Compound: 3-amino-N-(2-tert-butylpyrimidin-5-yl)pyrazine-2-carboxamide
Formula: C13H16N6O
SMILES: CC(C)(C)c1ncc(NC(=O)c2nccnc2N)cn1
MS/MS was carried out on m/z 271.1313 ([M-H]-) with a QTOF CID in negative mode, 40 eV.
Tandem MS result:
strong (>30%): 228.126 212.095 213.103 255.101
medium (5-30%): 94.041 226.112 135.081 253.122 210.079 271.134
weak (<5%): 238.099
CCS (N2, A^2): 169.2
